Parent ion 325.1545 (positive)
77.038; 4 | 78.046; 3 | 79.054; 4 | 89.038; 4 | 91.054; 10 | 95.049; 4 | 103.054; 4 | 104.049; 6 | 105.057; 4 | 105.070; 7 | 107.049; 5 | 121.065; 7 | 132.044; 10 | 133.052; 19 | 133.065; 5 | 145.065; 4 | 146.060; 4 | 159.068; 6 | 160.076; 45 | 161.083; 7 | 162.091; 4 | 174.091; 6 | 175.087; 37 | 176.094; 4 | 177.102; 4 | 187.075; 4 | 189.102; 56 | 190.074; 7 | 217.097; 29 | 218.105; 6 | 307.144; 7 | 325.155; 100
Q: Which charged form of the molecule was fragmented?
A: [M+H]+
Q: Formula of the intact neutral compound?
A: C19H20N2O3
Q: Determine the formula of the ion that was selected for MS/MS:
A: C19H21N2O3+
Q: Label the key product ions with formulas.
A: 189.102 C11H13N2O+, 175.087 C10H11N2O+, 160.076 C10H10NO+
Q: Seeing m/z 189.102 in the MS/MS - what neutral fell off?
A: C8H8O2
Q: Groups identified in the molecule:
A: amide, benzene ring
Q: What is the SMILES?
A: Cc1ccc(OCC(=O)NN=C2CCOc3c(C)cccc32)cc1
Q: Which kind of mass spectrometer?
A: Orbitrap ID-X, MSn scans merged into one pseudo-MS2
Q: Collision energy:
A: merged NCE 20/30/40/60
